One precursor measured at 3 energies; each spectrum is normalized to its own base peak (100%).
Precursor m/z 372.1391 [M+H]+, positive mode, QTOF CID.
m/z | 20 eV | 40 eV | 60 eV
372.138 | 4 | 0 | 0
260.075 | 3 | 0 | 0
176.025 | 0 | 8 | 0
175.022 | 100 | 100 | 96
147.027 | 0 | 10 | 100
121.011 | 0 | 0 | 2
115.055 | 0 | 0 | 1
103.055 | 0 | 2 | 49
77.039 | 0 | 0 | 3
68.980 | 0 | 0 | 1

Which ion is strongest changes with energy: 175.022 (C10H7OS+) at the low end, 147.027 (C9H7S+) at the high end.
1. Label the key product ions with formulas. 175.022 C10H7OS+; 147.027 C9H7S+
2. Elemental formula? C19H21N3O3S
3. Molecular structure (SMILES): Cc1ccc2sc(C(=O)N3CCOCC3c3nnc(C(C)C)o3)cc2c1
